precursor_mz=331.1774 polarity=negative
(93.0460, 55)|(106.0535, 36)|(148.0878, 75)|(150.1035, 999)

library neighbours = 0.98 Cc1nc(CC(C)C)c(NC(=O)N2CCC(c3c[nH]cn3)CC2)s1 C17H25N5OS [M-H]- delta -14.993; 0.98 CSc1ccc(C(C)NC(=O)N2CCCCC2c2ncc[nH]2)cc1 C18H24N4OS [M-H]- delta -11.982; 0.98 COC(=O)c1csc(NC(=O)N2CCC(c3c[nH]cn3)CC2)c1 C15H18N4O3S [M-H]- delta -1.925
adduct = [M-H]-
candidate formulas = C17H24N4O3 (-0.5 ppm), C12H27F3N4OS (-3.3 ppm), C10H21FN10O2 (+4.1 ppm), C16H29ClN2O3 (-6.0 ppm); 25 CHNOPSFCl formulas within 10 ppm
formula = C17H24N4O3
smiles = COCC(NC(=O)N1CCC(c2c[nH]cn2)CC1)c1ccc(C)o1
name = 4-(1H-imidazol-4-yl)-N-[2-methoxy-1-(5-methylfuran-2-yl)ethyl]piperidine-1-carboxamide
instrument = Bruker timsTOF Pro 2
collision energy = stepped 20/40/60 eV
ccs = 192.8
